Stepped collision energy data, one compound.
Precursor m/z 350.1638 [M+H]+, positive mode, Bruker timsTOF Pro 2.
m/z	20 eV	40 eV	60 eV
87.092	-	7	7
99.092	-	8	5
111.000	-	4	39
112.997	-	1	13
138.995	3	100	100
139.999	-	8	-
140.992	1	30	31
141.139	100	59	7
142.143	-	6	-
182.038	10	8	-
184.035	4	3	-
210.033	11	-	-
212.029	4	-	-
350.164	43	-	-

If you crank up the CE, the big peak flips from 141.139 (C8H17N2+) to 138.995 (C7H4ClO+).
Main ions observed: 210.033 C10H9ClNO2+; 182.038 C9H9ClNO+; 141.139 C8H17N2+; 138.995 C7H4ClO+; 111.000 C6H4Cl+. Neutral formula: C18H24ClN3O2. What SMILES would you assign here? CC(NC(=O)c1ccc(Cl)cc1)C(=O)N1CCN(C2CCC2)CC1.
